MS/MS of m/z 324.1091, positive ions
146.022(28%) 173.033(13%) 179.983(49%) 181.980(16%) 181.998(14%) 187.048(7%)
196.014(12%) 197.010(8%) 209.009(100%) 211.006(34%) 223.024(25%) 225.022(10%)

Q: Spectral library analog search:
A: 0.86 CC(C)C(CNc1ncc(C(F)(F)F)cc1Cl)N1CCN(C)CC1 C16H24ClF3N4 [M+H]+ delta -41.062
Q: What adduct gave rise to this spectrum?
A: [M+H]+
Q: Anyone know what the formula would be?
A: C13H17ClF3N3O
Q: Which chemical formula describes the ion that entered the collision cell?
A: C13H18ClF3N3O+
Q: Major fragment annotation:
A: 223.024 C8H7ClF3N2+, 209.009 C7H5ClF3N2+, 197.010 C6H5ClF3N2+, 187.048 C8H6F3N2+, 181.998 C6H4ClF3N+, 179.983 C6H2ClF3N+, 173.033 C7H4F3N2+, 146.022 C6H3F3N+
Q: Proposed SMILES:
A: OCCN1CCCN(c2ncc(C(F)(F)F)cc2Cl)CC1
Q: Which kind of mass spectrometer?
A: Bruker timsTOF Pro 2
Q: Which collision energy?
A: 60 eV
Q: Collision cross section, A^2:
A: 167.2
